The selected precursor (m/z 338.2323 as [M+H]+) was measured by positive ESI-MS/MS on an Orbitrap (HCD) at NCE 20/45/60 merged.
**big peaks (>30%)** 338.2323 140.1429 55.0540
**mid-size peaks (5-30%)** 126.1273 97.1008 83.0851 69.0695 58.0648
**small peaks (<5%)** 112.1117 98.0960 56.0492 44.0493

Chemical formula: C19H31NO4. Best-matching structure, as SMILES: COc1cccc(OC)c1OCCOCCN1CC(C)CC(C)C1.
